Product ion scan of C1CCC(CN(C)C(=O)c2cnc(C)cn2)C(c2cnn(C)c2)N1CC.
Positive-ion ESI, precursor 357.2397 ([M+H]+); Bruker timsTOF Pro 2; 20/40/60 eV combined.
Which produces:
(206.1657, 1.00) (357.2405, 0.94) (135.0922, 0.67) (95.0609, 0.60) (93.0450, 0.55) (284.1875, 0.30) (121.0400, 0.26) (192.1499, 0.23) (339.2292, 0.21) (164.0824, 0.21) (124.1126, 0.16) (149.1078, 0.12) (108.0809, 0.11) (161.1078, 0.10) (94.0655, 0.09) (120.0686, 0.08) (312.1828, 0.06) (119.0607, 0.05) (110.0969, 0.05) (162.1038, 0.05)
